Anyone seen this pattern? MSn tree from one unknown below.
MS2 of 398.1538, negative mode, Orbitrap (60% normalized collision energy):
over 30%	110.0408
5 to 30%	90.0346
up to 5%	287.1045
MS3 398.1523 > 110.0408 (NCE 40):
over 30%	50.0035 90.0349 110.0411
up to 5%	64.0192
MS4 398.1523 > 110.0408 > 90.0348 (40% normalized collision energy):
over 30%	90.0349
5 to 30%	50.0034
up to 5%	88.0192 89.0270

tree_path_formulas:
C22H17FN7- -(C16H12N6)-> C6H5FN- -(FH)-> C6H4N-
ADDUCT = [M-H]-
FORMULA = C22H18FN7
NAME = vactosertib
SMILES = Cc1cccc(-c2[nH]c(CNc3ccccc3F)nc2-c2ccc3ncnn3c2)n1
